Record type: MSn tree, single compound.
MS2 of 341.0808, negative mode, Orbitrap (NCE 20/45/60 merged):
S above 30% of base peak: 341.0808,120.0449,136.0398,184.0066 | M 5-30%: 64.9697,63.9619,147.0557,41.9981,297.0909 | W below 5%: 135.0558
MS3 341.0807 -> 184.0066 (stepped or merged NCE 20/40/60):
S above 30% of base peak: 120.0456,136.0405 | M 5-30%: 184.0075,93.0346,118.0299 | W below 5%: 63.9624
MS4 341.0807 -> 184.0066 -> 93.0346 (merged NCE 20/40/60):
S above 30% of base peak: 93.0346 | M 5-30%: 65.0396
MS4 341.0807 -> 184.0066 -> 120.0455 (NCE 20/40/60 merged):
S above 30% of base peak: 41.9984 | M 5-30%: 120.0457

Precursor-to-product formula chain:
C14H17N2O6S- -(C7H11NO3)-> C7H6NO3S- -(CHNO2S)-> C6H5O-
C14H17N2O6S- -(C7H11NO3)-> C7H6NO3S- -(O2S)-> C7H6NO-
{"adduct": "[M-H]-", "formula": "C14H18N2O6S", "smiles": "COC1(C(=O)O)CCN(S(=O)(=O)c2ccc(C(N)=O)cc2)CC1"}
